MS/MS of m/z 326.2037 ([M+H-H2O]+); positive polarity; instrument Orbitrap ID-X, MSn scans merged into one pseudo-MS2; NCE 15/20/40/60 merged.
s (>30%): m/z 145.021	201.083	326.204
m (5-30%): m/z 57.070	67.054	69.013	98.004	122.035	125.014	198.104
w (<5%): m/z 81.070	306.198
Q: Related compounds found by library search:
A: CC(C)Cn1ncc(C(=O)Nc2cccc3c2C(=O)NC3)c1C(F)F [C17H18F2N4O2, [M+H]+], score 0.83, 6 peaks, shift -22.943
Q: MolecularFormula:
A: C17H27F2N3O2
Q: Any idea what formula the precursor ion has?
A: C17H26F2N3O+
Q: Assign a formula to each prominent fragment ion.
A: 201.083 C9H11F2N2O+; 145.021 C5H3F2N2O+; 67.054 C5H7+
Q: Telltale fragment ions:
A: 57.070 = butyl cation
Q: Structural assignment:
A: CC(C)Cn1ncc(C(=O)NCC2(O)CCCCCC2)c1C(F)F
